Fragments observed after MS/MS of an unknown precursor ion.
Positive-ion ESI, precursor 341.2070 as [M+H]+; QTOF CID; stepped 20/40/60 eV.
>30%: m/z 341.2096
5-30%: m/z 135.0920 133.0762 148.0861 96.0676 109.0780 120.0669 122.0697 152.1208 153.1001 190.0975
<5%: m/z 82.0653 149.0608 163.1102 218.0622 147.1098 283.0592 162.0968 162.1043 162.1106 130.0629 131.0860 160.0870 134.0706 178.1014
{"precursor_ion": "C18H25N6O+", "formula": "C18H24N6O", "rdbe": "10", "smiles": "Cc1cn2c(n1)CCC(NC(=O)C1CCCN(c3ncccn3)C1)C2"}
